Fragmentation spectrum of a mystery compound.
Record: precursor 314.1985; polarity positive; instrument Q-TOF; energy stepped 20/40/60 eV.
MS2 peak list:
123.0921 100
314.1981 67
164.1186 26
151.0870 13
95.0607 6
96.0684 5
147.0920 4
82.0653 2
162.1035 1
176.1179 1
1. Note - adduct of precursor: [M+H]+
2. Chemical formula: C17H23N5O
3. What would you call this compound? N-[5-(pyrrolidin-1-yl)pyridin-2-yl]-2-(1,3,5-trimethyl-1H-pyrazol-4-yl)acetamide
4. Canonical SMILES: Cc1nn(C)c(C)c1CC(=O)Nc1ccc(N2CCCC2)cn1
